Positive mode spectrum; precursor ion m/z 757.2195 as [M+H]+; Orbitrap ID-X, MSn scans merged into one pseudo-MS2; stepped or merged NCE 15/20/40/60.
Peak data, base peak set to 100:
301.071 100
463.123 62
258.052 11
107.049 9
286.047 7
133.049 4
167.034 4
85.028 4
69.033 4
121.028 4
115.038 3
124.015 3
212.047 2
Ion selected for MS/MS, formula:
C33H41O20+
Fragment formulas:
463.123 C22H23O11+, 301.071 C16H13O6+, 167.034 C8H7O4+, 133.049 C5H9O4+, 107.049 C7H7O+
Give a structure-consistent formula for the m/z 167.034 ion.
C8H7O4+
From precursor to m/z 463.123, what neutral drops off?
C11H18O9
Suggest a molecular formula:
C33H40O20
Note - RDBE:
14
State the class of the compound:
Phenylpropanoids and polyketides / Flavonoids
Natural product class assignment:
Shikimates and Phenylpropanoids / Flavonoids / Flavonols
Exam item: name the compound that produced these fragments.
Complanatoside b
Structure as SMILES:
COc1cc(O)c2c(=O)c(OC3OC(CO)C(O)C(O)C3OC3OCC(O)(CO)C3O)c(-c3ccc(OC4OC(CO)C(O)C(O)C4O)cc3)oc2c1
